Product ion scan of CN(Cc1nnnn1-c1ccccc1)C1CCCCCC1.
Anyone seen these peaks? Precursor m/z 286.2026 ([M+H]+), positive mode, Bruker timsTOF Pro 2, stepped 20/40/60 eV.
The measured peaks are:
Abundant:
140.1446
Less abundant:
97.1017
Ion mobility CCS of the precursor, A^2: 249.2
